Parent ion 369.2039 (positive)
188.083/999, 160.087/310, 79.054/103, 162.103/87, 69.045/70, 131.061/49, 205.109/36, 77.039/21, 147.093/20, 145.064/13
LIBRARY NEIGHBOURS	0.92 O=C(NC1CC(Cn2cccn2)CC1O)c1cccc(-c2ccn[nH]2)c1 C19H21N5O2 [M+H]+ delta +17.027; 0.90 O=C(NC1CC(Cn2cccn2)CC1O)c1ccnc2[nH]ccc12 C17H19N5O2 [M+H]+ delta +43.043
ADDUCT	[M+H]+
FORMULA	C19H24N6O2
FRAGMENTS	205.109 C10H13N4O+; 188.083 C10H10N3O+; 162.103 C9H12N3+; 160.087 C9H10N3+; 131.061 C8H7N2+; 79.054 C6H7+; 69.045 C3H5N2+
RDBE	11
GROUPS	amide, alcohol, benzene ring, imidazole, pyrazole
SMILES	CN(C)c1nc2cc(C(=O)NC3CC(Cn4cccn4)CC3O)ccc2[nH]1
INSTRUMENT	Bruker timsTOF Pro 2
COLLISION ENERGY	40 eV
CCS	195.7
